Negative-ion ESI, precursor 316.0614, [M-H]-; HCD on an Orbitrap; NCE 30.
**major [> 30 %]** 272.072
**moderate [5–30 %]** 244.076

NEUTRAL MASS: 317.0688
FORMULA: C19H11NO4
FRAGMENTS: 272.072 C18H10NO2-, 244.076 C17H10NO-
SMILES: O=C(O)c1cc2ccccc2cc1N1C(=O)c2ccccc2C1=O
